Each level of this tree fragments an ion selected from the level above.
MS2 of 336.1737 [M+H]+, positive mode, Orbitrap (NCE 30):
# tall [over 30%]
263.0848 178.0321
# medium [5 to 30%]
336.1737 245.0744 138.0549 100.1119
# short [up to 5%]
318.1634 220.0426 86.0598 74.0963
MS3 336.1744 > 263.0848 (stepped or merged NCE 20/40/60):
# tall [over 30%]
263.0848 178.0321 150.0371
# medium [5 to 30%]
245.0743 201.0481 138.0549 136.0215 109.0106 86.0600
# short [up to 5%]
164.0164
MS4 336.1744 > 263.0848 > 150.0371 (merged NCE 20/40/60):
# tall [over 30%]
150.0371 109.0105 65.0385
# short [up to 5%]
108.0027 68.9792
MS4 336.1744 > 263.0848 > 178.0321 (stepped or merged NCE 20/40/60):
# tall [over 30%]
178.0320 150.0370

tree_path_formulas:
C17H26N3O2S+ -(C4H11N)-> C13H15N2O2S+ -(C5H7NO2)-> C8H8NS+
C17H26N3O2S+ -(C4H11N)-> C13H15N2O2S+ -(C4H7NO)-> C9H8NOS+
1. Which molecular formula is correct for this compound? C17H25N3O2S
2. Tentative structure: c1ccc2c(c1)SCC(CC(=O)NCCN(CC)CC)C(=O)N2
